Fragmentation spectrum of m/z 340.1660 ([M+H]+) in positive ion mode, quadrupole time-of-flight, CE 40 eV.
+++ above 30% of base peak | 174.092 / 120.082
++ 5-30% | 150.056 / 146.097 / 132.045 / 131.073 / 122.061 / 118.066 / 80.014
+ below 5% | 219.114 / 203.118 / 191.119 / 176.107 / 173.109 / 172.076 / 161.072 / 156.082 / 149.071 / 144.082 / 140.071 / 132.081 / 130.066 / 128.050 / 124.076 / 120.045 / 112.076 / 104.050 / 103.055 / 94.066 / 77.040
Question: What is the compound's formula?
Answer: C19H21N3O3
Question: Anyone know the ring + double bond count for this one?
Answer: 11
Question: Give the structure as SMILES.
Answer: CC1CC(NC(=O)c2onc3c2CCCC3)C(=O)N1c1ccccc1
Question: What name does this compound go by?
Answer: N-(5-methyl-2-oxo-1-phenylpyrrolidin-3-yl)-4,5,6,7-tetrahydro-2,1-benzoxazole-3-carboxamide
